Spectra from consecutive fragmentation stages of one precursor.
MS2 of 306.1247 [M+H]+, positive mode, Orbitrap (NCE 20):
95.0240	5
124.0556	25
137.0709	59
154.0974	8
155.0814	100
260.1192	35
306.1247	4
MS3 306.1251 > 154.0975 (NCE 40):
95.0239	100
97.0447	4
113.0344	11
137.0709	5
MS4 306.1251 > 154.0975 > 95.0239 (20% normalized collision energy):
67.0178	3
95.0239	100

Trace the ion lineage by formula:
C15H17FN3O3+ -(C8H5FO2)-> C7H12N3O+ -(C3H9N)-> C4H3N2O+
- Predicted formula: C15H16FN3O3
- Compound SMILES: CC(C)n1ccc(C(=O)NC(C(=O)O)c2ccccc2F)n1
